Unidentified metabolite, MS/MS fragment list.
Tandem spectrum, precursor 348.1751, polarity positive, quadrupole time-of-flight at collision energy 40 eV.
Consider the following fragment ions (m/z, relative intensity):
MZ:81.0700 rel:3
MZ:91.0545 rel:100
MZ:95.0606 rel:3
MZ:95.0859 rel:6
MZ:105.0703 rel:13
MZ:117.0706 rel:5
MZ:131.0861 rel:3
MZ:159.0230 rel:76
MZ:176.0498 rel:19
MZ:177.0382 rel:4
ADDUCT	[M+H]+
FORMULA	C18H25N3O2S
SMILES	n1(C)cc(S(=O)(=O)NCC2(c3ccccc3)CCCCC2)nc1C
